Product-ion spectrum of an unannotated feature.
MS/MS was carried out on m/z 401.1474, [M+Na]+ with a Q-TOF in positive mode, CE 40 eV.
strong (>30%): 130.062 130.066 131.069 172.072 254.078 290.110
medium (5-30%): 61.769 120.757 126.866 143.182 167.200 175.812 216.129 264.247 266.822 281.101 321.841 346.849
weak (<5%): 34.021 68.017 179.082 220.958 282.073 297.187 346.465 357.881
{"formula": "C22H22N2O4", "smiles": "O=C(CC1c2ccccc2C=CN1C(C)=O)NC(Cc1ccccc1)C(=O)O"}
